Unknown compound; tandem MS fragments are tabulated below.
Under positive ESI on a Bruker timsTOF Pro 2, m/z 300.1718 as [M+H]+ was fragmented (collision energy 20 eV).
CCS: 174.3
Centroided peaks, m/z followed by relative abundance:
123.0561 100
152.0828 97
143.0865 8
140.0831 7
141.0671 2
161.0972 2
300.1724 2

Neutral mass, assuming [M+H]+: 300.1718 - 1.0073 = 299.1645 Da.
Mass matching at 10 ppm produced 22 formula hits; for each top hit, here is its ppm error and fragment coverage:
C14H22FN3O3 0.0 ppm, 100%
C8H23FN7O2P +3.5 ppm, 99%
C17H21N3O2 +3.8 ppm, 100%
C10H18FN9O +9.0 ppm, 99%
Tied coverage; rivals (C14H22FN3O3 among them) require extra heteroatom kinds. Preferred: C17H21N3O2, +3.8 ppm, RDBE 9.
My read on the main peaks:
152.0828 C7H10N3O+, loss of C10H12O
143.0865 C11H11+, loss of C6H11N3O2
140.0831 C6H10N3O+, loss of C11H12O
123.0561 C6H7N2O+, loss of C11H15NO
Rough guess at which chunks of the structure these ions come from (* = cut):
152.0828 *CNC(=O)c1cc(CC)n[nH]1
140.0831 *NC(=O)c1cc(CC)n[nH]1
123.0561 *C(=O)c1cc(CC)n[nH]1
In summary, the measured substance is CCc1cc(C(=O)NCC2CCOC2c2ccccc2)[nH]n1, of composition C17H21N3O2.
